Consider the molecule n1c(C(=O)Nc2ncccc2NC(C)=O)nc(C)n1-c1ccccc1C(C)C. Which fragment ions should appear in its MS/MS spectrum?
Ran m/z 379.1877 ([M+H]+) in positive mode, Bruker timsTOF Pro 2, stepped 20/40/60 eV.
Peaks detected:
91.055 21
136.051 23
172.087 17
202.135 100
228.114 46
319.167 37
337.178 69
379.188 70
CCS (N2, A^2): 196.5
